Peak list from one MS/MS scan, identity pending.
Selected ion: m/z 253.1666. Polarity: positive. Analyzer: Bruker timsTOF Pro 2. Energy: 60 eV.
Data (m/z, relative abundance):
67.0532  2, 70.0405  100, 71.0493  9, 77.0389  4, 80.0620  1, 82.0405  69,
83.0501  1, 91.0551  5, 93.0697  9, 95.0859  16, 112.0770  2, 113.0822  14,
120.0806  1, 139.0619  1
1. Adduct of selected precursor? [M+H]+
2. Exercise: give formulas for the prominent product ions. 113.0822 C4H9N4+; 95.0859 C7H11+; 93.0697 C7H9+; 91.0551 C7H7+; 82.0405 C3H4N3+; 77.0389 C6H5+; 71.0493 C4H7O+; 70.0405 C2H4N3+
3. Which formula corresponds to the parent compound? C12H20N4O2
4. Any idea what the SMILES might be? CCC1OCCCC1C(=O)N(C)Cc1nnc[nH]1
5. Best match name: 2-ethyl-N-methyl-N-[(4H-1,2,4-triazol-3-yl)methyl]oxane-3-carboxamide
